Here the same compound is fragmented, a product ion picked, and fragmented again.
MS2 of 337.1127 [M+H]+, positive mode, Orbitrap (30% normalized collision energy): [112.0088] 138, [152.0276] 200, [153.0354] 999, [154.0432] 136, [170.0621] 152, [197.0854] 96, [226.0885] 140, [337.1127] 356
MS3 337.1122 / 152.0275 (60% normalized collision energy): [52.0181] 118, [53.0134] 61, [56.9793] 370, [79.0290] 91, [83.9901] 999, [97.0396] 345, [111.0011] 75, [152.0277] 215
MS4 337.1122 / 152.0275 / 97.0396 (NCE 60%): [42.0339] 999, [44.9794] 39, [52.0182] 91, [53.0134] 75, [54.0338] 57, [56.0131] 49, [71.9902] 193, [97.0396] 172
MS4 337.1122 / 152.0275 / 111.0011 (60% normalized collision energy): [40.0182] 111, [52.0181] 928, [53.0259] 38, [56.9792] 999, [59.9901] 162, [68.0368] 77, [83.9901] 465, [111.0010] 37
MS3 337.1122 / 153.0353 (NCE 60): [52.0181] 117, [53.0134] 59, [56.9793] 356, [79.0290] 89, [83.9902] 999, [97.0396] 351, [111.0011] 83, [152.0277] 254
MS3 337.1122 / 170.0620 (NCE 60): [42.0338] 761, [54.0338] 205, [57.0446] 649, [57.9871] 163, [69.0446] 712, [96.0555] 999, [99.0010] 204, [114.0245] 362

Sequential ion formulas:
C15H18FN4O2S+, minus C9H12FNO2 gives C6H6N3S+, minus C2H3N gives C4H3N2S+
C15H18FN4O2S+, minus C7H12N4S gives C8H6FO2+
C15H18FN4O2S+, minus C7H9N3S gives C8H9FNO2+
Formula	C15H17FN4O2S
Smiles	Cc1nnc(N2CC(NC(=O)C(C)Oc3ccccc3F)C2)s1
